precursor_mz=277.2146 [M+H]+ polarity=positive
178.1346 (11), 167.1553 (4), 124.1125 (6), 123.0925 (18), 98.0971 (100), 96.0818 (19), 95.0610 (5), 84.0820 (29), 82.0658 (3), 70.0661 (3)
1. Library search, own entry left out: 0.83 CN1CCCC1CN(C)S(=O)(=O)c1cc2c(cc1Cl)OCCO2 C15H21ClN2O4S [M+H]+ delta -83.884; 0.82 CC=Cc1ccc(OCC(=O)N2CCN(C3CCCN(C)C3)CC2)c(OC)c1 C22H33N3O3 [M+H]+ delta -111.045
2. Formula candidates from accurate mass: C13H29ClN4 (-2.7 ppm), C14H24N6 (+3.9 ppm), C18H28O2 (-5.8 ppm), C11H28N6S (-8.3 ppm); 8 CHNOPSFCl formulas within 10 ppm
3. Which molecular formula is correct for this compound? C14H24N6
4. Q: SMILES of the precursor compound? C1CC(N2CCCC2)CN(Cc2nnnn2C2CC2)C1
5. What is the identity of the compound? 1-[(1-cyclopropyl-1H-1,2,3,4-tetrazol-5-yl)methyl]-3-(pyrrolidin-1-yl)piperidine
6. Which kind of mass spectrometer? Bruker timsTOF Pro 2
7. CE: 40 eV
8. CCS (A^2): 163.5
